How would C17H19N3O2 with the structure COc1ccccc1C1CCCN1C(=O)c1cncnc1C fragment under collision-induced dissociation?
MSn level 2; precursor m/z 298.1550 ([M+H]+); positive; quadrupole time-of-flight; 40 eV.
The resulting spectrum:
91.055 18 C7H7+
93.045 18 C5H5N2+
94.030 8 C5H4NO+
96.045 8 C5H6NO+
105.071 8 C8H9+
121.040 100 C6H5N2O+
123.056 10 C6H7N2O+
144.058 9 C8H6N3+
146.073 20 C8H8N3+
160.077 20 C10H10NO+
161.092 70
176.108 62 C11H14NO+
Collision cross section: 165.5
